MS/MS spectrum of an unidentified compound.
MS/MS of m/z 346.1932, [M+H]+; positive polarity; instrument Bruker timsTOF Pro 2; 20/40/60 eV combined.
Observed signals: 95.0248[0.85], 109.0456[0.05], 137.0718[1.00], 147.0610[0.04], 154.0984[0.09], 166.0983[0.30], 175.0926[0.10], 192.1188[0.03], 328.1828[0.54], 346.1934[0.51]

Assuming [M+H]+, what neutral mass results? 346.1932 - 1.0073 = 345.1859 Da.
Formula: C19H24FN3O2, +1.9 ppm, RDBE 9 (one of 41 candidates at 10 ppm).
Annotated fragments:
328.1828 C19H23FN3O+, loss of water (H2O)
192.1188 C12H15FN+, loss of C7H10N2O2
175.0926 C12H12F+, loss of C7H13N3O2
147.0610 C10H8F+, loss of C9H17N3O2
109.0456 C7H6F+, loss of C12H19N3O2; fluorobenzyl
Substructures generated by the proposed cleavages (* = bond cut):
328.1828 *C1(Cc2cccc(F)c2)CCN(C(=O)c2ccn(C(C)C)n2)CC1
192.1188 *N1CCC(*)(Cc2cccc(F)c2)CC1
109.0456 *Cc1cccc(F)c1
The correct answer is 4-[(3-fluorophenyl)methyl]-1-[1-(propan-2-yl)-1H-pyrazole-3-carbonyl]piperidin-4-ol, C19H24FN3O2, SMILES CC(C)n1ccc(C(=O)N2CCC(O)(Cc3cccc(F)c3)CC2)n1.
